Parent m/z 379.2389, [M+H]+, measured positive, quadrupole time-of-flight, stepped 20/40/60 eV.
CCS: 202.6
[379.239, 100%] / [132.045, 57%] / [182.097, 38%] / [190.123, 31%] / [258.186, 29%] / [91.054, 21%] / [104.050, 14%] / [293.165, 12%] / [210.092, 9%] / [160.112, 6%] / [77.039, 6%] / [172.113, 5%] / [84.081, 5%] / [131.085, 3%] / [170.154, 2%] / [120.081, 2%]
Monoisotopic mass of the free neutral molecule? 378.2307
So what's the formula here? C24H30N2O2
Which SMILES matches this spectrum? O=C(Nc1ccccc1)C(c1ccccc1)N1CCC(OC2CCCC2)CC1
